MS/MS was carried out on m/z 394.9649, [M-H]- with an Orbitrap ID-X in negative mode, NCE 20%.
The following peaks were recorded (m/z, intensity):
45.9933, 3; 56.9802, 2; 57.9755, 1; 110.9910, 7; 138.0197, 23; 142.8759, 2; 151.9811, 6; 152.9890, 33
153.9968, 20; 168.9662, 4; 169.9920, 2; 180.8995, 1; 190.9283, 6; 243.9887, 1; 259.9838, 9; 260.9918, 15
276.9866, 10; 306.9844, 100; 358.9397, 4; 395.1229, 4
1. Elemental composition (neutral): C14H8N2O8S2
2. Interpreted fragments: 306.9844 C12H7N2O4S2-, 168.9662 C6H3NOS2-, 153.9968 C6H4NO2S-, 152.9890 C6H3NO2S-, 151.9811 C6H2NO2S-, 138.0197 C6H4NO3-, 45.9933 NO2-
3. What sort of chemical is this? Benzenoids > Benzene and substituted derivatives > Benzoic acids and derivatives
4. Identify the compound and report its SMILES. S(Sc1ccc([N+](=O)[O-])c(C(=O)O)c1)c1ccc([N+](=O)[O-])c(C(=O)O)c1
